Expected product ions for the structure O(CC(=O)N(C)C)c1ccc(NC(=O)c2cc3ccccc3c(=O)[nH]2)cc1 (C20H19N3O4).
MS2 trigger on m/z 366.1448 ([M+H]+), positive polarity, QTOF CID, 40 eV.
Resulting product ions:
strong (>30%): 144.045 [C9H6NO+]
medium (5-30%): 172.040 [C10H6NO2+] 89.039 [C7H5+]
weak (<5%): 348.135 [C20H18N3O3+]
CCS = 181.6
